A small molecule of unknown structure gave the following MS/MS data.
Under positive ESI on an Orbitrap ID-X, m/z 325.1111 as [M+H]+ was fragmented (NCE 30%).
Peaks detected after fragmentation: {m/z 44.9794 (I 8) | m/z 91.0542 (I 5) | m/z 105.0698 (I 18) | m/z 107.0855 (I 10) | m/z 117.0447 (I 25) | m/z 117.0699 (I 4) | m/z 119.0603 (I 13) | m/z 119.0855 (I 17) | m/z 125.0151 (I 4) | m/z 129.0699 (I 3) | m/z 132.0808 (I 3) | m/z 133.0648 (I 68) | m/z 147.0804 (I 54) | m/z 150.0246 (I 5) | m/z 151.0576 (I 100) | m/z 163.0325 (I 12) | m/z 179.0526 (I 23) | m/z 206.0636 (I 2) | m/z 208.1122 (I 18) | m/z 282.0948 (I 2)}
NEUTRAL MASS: 324.1045
PRECURSOR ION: C17H17N4OS+
FRAGMENTS: 179.0526 C10H11OS+, 151.0576 C9H11S+, 147.0804 C10H11O+, 133.0648 C9H9O+, 119.0855 C9H11+, 107.0855 C8H11+, 105.0698 C8H9+, 44.9794 CHS+
FORMULA: C17H16N4OS
RDBE: 12
GROUPS: ketone; thioether; benzene ring
SMILES: Cc1ccc(C)c(C(=O)CSc2nnnn2-c2ccccc2)c1
